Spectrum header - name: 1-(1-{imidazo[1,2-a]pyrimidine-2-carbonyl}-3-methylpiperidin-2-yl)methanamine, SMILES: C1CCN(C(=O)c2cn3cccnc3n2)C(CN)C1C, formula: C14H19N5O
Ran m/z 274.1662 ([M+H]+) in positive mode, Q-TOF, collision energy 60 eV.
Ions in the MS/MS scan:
mass|I(rel)
79.030|39
84.081|41
91.030|208
95.087|31
98.097|47
112.112|46
118.041|666
120.056|101
132.057|30
146.036|999
159.067|25
164.046|33
CCS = 166.8
